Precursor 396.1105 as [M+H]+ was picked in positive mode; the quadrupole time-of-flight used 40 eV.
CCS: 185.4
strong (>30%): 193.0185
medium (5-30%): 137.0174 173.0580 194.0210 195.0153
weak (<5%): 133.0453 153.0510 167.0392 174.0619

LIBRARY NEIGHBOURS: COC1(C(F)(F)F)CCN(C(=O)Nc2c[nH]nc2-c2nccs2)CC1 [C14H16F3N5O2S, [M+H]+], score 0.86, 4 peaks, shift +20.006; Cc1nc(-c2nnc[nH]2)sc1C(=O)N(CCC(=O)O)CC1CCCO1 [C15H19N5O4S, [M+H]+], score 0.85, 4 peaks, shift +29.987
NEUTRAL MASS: 395.1028
FORMULA: C17H16F3N5OS
FRAGMENTS: 193.0185 C7H5N4OS+; 173.0580 C9H8F3+
RDBE: 11
SMILES: CC(c1cccc(C(F)(F)F)c1)N(C)C(=O)Nc1c[nH]nc1-c1nccs1
